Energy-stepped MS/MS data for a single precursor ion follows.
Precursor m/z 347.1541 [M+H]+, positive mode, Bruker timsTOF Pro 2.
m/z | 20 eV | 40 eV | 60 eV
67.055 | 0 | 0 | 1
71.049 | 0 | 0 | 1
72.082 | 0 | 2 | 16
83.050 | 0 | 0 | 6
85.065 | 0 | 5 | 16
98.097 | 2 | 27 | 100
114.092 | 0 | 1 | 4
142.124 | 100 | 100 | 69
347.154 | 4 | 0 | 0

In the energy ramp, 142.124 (C8H16NO+) starts as the base peak and 98.097 (C6H12N+) ends as it.
FRAGMENTS: 142.124 C8H16NO+; 98.097 C6H12N+; 85.065 C5H9O+; 72.082 C4H10N+
FORMULA: C17H22N4O2S
NAME: 5-({ethyl[(oxolan-2-yl)methyl]amino}methyl)-N-phenyl-1,3,4-thiadiazole-2-carboxamide
SMILES: CCN(Cc1nnc(C(=O)Nc2ccccc2)s1)CC1CCCO1
